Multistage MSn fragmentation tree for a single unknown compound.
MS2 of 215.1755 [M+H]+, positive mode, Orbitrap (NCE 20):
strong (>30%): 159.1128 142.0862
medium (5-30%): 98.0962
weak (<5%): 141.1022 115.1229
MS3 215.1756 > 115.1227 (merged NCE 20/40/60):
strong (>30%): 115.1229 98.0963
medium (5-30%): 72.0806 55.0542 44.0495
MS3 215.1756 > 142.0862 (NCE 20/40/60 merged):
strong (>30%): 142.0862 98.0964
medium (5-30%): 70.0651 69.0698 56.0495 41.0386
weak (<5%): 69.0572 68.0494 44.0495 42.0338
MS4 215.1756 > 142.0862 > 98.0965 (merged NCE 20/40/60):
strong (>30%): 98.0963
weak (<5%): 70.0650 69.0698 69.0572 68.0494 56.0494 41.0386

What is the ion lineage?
C11H23N2O2+ -(C5H8O2)-> C6H15N2+
C11H23N2O2+ -(C4H11N)-> C7H12NO2+ -(CO2)-> C6H12N+
Question: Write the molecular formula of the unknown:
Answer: C11H22N2O2
Question: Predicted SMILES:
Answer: C1(CN)CCN(C(=O)OC(C)(C)C)CC1
